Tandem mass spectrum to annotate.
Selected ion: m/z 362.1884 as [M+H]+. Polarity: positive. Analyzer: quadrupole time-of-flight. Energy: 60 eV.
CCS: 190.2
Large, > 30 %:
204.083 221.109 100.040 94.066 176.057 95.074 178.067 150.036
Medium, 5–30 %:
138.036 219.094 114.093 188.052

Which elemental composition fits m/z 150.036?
C8H5FNO+
Neutral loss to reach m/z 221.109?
C7H11NO2
Proposed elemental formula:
C19H24FN3O3
Structural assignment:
CCCNC(=O)CCC(=O)N1CCC(c2noc3cc(F)ccc23)CC1
